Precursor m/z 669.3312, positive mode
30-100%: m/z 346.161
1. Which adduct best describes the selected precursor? [2M+Na]+
2. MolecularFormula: C15H24F3NO3
3. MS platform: Bruker timsTOF Pro 2
4. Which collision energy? 60 eV
5. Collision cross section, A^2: 248.4
